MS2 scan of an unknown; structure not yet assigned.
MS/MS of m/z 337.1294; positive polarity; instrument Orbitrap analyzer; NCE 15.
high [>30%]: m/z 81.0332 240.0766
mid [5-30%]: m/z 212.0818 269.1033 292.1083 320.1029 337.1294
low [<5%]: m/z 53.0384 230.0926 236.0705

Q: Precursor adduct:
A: [M+H]+
Q: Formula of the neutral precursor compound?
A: C18H16N4O3
Q: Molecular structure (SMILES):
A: Cc1nnc(-c2cc3ccccc3n2CC(=O)NCc2ccco2)o1
